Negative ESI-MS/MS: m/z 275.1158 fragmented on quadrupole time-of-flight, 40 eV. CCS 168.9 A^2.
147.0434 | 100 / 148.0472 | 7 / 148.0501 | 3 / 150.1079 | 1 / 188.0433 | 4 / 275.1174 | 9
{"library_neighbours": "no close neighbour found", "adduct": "[M-H]-", "formula": "C13H16N4O3", "groups": "amide, tertiary amine, benzene ring, morpholine, imidazole", "smiles": "O=C(CN1CCOCC1)Nc1ccc2[nH]c(=O)[nH]c2c1", "name": "2-(morpholin-4-yl)-N-(2-oxo-2,3-dihydro-1H-1,3-benzodiazol-5-yl)acetamide"}
